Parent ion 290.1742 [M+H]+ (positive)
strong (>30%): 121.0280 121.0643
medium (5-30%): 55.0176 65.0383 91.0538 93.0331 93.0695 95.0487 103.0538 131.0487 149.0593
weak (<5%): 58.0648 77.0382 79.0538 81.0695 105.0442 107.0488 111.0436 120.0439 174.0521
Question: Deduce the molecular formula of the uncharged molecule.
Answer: C17H23NO3
Question: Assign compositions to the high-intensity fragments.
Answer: 131.0487 C9H7O+; 121.0643 C8H9O+; 121.0280 C7H5O2+; 103.0538 C8H7+; 95.0487 C6H7O+; 93.0695 C7H9+; 91.0538 C7H7+; 65.0383 C5H5+
Question: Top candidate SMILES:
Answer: CCOc1ccccc1C(=O)N1CCOC2CCCCC21
Question: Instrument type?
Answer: Orbitrap ID-X
Question: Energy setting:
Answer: NCE 60
